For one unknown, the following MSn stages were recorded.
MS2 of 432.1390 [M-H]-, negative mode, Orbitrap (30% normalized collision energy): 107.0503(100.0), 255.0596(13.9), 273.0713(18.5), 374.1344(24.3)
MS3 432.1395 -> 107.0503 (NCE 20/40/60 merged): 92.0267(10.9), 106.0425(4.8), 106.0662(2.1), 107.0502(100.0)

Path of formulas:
C24H22N3O3S- -(C17H15N3O2S)-> C7H7O-
1. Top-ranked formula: C24H23N3O3S
2. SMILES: CCN1C(=O)c2cccnc2Sc2cc(CNC(=O)COc3cccc(C)c3)ccc21
3. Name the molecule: N-[(6-ETHYL-5-OXO-5,6-DIHYDROPYRIDO[2,3-B][1,5]BENZOTHIAZEPIN-9-YL)METHYL]-2-(3-METHYLPHENOXY)ACETAMIDE
